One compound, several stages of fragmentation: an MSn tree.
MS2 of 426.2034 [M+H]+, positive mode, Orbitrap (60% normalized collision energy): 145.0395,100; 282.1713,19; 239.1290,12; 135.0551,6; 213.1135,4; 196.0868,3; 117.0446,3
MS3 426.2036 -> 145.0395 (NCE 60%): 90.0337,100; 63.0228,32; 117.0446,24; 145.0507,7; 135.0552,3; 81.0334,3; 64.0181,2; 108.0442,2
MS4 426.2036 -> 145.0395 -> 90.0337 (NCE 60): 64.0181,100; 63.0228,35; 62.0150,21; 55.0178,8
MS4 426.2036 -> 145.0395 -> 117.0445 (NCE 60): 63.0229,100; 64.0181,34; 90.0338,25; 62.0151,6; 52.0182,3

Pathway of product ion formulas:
C24H24N7O+ -(C16H19N5)-> C8H5N2O+ -(C2HNO)-> C6H4N+
C24H24N7O+ -(C16H19N5)-> C8H5N2O+ -(CO)-> C7H5N2+
{"formula": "C24H23N7O", "smiles": "O=C(c1ccc2nc[nH]c2c1)N1CCN(c2nc(-c3ccccn3)nc3c2CCC3)CC1"}
